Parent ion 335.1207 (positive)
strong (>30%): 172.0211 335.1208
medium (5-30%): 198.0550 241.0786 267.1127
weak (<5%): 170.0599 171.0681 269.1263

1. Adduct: [M+H]+
2. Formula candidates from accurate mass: C12H14N8O4 (-1.1 ppm), C17H16F2N2O3 (+1.6 ppm), C17H16F6 (-6.6 ppm), C18H23O2PS (-6.6 ppm), C10H19FN8S2 (-7.2 ppm); 73 CHNOPSFCl formulas within 10 ppm
3. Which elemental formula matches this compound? C17H16F2N2O3
4. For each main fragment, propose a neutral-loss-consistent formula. 267.1127 C16H15N2O2+; 241.0786 C11H11F2N2O2+; 172.0211 C7H4F2NO2+
5. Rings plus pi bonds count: 10
6. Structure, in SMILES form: c1cc(C(=O)N2CCC(Oc3ccccc3)C2)cc(OC(F)F)n1
7. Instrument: Bruker timsTOF Pro 2
8. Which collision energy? 20 eV
9. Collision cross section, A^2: 175.8
